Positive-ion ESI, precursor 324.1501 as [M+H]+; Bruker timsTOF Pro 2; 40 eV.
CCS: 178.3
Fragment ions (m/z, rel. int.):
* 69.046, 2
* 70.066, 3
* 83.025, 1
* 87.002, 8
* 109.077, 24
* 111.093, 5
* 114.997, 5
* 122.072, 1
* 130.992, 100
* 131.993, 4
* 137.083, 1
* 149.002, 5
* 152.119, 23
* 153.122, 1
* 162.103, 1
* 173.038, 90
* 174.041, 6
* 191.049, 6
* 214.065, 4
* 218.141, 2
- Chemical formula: C14H21N5O2S
- Moieties: aniline nitrogen; sulfonamide; imidazole; pyrimidine
- 2D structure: CCCCc1ccnc(NS(=O)(=O)c2cn(C(C)C)cn2)n1
